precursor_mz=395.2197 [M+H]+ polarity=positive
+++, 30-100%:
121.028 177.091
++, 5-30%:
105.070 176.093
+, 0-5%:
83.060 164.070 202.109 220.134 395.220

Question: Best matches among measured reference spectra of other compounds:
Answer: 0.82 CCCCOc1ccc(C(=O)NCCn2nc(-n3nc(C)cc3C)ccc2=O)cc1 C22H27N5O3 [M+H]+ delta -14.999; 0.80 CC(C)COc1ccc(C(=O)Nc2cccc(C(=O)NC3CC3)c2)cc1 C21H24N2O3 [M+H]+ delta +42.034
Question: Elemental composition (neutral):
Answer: C21H26N6O2
Question: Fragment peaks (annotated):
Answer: 177.091 C11H13O2+, 121.028 C7H5O2+, 105.070 C8H9+
Question: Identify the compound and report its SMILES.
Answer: CCCCOc1ccc(C(=O)NCCNc2cc(-n3ccnc3C)ncn2)cc1
Question: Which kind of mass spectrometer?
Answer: Orbitrap ID-X
Question: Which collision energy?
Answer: NCE 45%
